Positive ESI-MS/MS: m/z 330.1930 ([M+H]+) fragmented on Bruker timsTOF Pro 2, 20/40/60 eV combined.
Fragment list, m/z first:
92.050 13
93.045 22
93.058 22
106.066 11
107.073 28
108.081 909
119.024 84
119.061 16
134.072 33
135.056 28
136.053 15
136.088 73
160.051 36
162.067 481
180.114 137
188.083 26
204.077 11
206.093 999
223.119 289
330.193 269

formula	C17H23N5O2
smiles	Cc1ccc(CNC(=O)Nc2ccc(N3CCOCC3)nc2)n1C
